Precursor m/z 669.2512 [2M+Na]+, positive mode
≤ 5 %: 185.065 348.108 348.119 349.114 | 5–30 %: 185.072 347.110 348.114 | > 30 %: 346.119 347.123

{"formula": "C15H21N3O3S", "fragments": "346.119 C15H21N3NaO3S+, 185.072 C6H14N2NaOS+", "name": "N-[1,1-dioxo-4-(pyrrolidin-1-yl)-1lambda6-thiolan-3-yl]-6-methylpyridine-2-carboxamide", "smiles": "Cc1cccc(C(=O)NC2CS(=O)(=O)CC2N2CCCC2)n1", "instrument": "Bruker timsTOF Pro 2", "collision_energy": "40 eV", "ccs": "261.6"}
